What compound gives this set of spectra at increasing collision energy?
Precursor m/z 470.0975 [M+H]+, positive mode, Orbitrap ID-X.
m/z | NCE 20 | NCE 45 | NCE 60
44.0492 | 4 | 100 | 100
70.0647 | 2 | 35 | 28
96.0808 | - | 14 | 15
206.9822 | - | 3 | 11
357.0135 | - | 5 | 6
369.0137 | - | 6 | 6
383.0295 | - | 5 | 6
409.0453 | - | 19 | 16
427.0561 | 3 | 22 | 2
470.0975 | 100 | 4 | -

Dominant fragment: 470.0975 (C22H20ClF3NO5+) at low energy, 44.0492 (C2H6N+) at high energy.
Which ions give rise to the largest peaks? 427.0561 C20H15ClF3O5+; 409.0453 C20H13ClF3O4+; 96.0808 C6H10N+; 70.0647 C4H8N+; 44.0492 C2H6N+
What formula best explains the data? C22H19ClF3NO5
Structure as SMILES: CN1CCC(c2c(O)cc(O)c3c(=O)cc(-c4ccc(C(F)(F)F)cc4Cl)oc23)C1CO
Exam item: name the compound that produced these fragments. Voruciclib
